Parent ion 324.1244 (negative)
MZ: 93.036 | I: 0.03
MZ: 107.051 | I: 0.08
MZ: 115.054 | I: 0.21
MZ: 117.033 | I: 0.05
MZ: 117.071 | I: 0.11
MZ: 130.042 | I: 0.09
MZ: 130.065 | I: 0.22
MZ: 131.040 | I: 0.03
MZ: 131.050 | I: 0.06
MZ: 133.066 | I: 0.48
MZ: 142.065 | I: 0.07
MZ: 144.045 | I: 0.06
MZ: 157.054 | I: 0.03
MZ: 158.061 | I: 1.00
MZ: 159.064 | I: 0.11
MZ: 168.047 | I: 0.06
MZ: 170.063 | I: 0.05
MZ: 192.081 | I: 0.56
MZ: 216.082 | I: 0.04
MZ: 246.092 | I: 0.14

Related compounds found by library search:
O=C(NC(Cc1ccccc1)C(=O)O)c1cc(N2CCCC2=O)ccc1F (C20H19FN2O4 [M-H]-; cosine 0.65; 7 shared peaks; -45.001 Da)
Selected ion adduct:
[M-H]-
Composition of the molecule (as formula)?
C19H19NO4
Formula, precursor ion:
C19H18NO4-
What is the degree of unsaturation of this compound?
11
Can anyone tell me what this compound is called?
4-({[1-(2-methoxyphenyl)cyclopropyl]formamido}methyl)benzoic acid
Predicted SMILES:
C1CC1(C(=O)NCc1ccc(C(=O)O)cc1)c1ccccc1OC
Which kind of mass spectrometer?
Bruker timsTOF Pro 2
Which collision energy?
60 eV
CCS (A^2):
184.8
